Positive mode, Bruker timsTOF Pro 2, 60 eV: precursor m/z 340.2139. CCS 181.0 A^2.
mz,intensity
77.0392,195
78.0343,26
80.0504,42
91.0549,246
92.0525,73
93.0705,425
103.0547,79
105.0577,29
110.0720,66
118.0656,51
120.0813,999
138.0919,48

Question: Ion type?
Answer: [M+H]+
Question: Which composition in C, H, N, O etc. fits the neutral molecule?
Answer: C19H25N5O
Question: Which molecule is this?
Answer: N-methyl-N-{1-[5-(propan-2-yl)pyridine-2-carbonyl]piperidin-4-yl}pyridazin-3-amine
Question: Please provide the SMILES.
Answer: CC(C)c1ccc(C(=O)N2CCC(N(C)c3cccnn3)CC2)nc1
